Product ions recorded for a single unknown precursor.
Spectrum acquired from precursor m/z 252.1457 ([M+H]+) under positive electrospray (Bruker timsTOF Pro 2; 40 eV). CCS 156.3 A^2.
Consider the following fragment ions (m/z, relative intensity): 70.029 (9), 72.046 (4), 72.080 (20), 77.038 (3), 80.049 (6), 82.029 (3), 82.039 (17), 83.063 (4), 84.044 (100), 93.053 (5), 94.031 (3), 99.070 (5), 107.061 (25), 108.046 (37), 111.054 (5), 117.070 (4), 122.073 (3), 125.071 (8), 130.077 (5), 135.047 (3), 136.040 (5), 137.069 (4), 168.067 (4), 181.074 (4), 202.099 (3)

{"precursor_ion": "C11H18N5O2+", "fragments": "108.046 C6H6NO+; 107.061 C6H7N2+; 84.044 C4H6NO+", "formula": "C11H17N5O2", "groups": "amide, lactam", "smiles": "CC(C)N1CC(C(=O)NCc2c[nH]nn2)CC1=O", "name": "5-oxo-1-(propan-2-yl)-N-[(1H-1,2,3-triazol-4-yl)methyl]pyrrolidine-3-carboxamide"}
